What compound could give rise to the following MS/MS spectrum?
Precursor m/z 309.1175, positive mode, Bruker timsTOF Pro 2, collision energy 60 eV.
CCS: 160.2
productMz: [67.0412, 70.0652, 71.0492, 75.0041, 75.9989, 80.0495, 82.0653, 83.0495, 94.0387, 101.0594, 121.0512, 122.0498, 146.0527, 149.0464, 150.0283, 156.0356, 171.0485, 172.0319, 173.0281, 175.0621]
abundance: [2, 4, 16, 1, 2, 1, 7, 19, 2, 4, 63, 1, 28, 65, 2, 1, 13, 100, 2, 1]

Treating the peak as [M+H]+ leaves a neutral of 309.1175 - 1.0073 = 308.1102 Da.
Formula: C11H15F3N4O3, +1.9 ppm, RDBE 5 (one of 45 candidates at 10 ppm).
Observed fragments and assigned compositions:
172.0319 C6H4F2N3O+, loss of C5H12FNO2
146.0527 C5H6F2N3+, loss of C6H10FNO3
121.0512 C5H5N4+, loss of C6H11F3O3
101.0594 C5H9O2+, loss of C6H7F3N4O
83.0495 C5H7O+, loss of C6H9F3N4O2
82.0653 C5H8N+, loss of C6H8F3N3O3
71.0492 C4H7O+, loss of C7H9F3N4O2
70.0652 C4H8N+, loss of C7H8F3N3O3
Spectrum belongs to 1-[3-(hydroxymethyl)oxolan-3-yl]-3-[1-methyl-3-(trifluoromethyl)-1H-pyrazol-4-yl]urea (C11H15F3N4O3); structure given as Cn1cc(NC(=O)NC2(CO)CCOC2)c(C(F)(F)F)n1.
Stereochemistry: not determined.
